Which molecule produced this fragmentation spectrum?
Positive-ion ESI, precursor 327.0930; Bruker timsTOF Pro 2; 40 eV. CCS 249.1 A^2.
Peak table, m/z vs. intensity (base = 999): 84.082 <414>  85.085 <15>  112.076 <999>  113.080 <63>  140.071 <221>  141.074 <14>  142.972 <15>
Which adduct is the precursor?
[M+H]+
Calc. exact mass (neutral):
326.0856
What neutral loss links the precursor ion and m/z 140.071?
C8H10ClNS
Q: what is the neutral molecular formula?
C15H19ClN2O2S
Annotated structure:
O=C(CN1CCCCC1=O)NCCSc1ccc(Cl)cc1
